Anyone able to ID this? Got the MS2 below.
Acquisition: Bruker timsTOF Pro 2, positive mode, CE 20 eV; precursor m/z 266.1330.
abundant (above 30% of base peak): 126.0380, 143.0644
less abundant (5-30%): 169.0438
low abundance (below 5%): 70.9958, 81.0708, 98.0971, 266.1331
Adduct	[M+H]+
Formula	C13H19N3OS
Smiles	C#CC(NC(=O)NCc1csc(CC)n1)C(C)C
